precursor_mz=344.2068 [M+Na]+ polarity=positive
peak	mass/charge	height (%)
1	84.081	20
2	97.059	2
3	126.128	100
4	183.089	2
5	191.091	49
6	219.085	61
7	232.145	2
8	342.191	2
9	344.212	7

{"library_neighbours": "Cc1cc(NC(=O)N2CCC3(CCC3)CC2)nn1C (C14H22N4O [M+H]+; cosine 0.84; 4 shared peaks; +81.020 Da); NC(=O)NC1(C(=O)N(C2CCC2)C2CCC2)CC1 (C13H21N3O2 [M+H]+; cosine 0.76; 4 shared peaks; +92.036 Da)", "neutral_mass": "321.2165", "formula": "C16H27N5O2", "fragments": "219.085 C8H12N4NaO2+, 191.091 C7H12N4NaO+, 126.128 C8H16N+, 84.081 C5H10N+", "diagnostic_ions": "84.081 = tetrahydropyridinium (piperidine type)", "rdbe": "6", "name": "N-{1-[(ethylcarbamoyl)methyl]-1H-pyrazol-3-yl}-1-(propan-2-yl)piperidine-2-carboxamide", "smiles": "CCNC(=O)Cn1ccc(NC(=O)C2CCCCN2C(C)C)n1", "instrument": "Bruker timsTOF Pro 2", "collision_energy": "40 eV", "ccs": "187.6"}
